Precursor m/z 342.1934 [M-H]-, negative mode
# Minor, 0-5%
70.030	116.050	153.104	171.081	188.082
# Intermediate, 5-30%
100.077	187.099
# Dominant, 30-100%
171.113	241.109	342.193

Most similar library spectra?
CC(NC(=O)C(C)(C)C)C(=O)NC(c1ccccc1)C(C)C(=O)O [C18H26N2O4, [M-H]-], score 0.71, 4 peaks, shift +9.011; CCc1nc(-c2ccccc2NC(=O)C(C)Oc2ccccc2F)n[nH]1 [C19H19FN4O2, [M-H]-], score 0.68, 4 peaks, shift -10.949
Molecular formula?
C18H25N5O2
Fragmentation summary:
241.109 C13H13N4O-; 171.113 C8H15N2O2-; 100.077 C5H10NO-
Give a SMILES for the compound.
Cc1nc(C(NC(=O)CCNC(=O)C(C)(C)C)c2ccccc2)n[nH]1
Instrument:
Bruker timsTOF Pro 2
Collision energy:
20/40/60 eV combined
Collision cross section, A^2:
196.5
